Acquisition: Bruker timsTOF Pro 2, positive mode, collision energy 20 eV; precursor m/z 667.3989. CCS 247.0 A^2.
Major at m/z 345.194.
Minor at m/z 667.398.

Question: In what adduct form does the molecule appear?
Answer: [2M+Na]+
Question: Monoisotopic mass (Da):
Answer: 322.2045
Question: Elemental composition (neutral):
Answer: C21H26N2O
Question: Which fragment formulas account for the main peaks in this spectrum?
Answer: 345.194 C21H26N2NaO+
Question: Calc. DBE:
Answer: 10
